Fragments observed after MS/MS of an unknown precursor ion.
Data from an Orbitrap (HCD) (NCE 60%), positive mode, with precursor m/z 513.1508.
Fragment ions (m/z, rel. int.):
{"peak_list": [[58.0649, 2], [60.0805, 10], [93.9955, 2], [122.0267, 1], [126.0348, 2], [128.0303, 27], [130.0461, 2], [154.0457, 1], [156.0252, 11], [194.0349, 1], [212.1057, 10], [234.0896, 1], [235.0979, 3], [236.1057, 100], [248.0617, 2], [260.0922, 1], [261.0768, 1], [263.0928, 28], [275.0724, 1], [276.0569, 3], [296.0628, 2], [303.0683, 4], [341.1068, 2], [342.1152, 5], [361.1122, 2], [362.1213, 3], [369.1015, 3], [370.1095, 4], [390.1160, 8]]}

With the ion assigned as [M+H]+, the free molecule has mass 513.1508 - 1.0073 = 512.1435.
Accurate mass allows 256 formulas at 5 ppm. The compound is C24H22F2N6O3S (-1.4 ppm, 16 rings plus double bonds).
Peak-by-peak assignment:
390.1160 C21H14F2N5O+, loss of C3H9NO2S
370.1095 C21H13FN5O+, loss of C3H10FNO2S
342.1152 C20H13FN5+, loss of C4H10FNO3S
263.0928 C15H11N4O+, loss of C9H12F2N2O2S
156.0252 C7H4F2NO+, loss of C17H19N5O2S
128.0303 C6H4F2N+, loss of C18H19N5O3S
60.0805 C3H10N+, loss of C21H13F2N5O3S
Output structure CCN(C)S(=O)(=O)Nc1ccc(F)c(C(=O)c2c[nH]c3ncc(-c4cnc(C5CC5)nc4)cc23)c1F, formula C24H22F2N6O3S.
